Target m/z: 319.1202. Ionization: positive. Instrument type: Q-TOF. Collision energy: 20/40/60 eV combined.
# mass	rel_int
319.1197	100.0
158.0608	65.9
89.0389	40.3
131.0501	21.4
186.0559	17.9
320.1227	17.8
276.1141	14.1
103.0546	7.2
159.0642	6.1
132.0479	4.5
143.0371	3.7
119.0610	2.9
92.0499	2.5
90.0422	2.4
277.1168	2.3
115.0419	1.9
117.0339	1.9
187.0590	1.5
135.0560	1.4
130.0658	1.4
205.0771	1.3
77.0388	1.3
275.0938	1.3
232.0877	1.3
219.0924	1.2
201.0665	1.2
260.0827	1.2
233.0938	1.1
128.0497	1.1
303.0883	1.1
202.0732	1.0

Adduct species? [M+H]+
How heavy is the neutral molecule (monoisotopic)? 318.1117
Anyone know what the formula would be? C18H14N4O2
Can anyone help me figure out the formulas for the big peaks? 158.0608 C10H8NO+
Degrees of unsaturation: 14
Any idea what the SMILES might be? Cc1cccnc1-c1noc(-c2cc3ccccc3c(=O)n2C)n1
